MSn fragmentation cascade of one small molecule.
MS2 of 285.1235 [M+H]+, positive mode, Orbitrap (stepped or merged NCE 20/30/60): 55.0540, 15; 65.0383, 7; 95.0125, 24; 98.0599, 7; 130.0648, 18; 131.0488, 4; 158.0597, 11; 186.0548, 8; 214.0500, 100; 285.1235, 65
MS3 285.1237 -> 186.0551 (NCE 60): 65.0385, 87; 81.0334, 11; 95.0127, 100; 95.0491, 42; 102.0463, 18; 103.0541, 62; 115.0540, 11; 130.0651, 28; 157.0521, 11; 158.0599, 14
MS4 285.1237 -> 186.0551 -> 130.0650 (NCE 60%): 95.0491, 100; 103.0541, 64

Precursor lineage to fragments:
C16H17N2O3+ -(C5H9NO)-> C11H8NO2+ -(C2O2)-> C9H8N+
Formula: C16H16N2O3
Smiles: O=C(Nc1cccc(C(=O)N2CCCC2)c1)c1ccco1
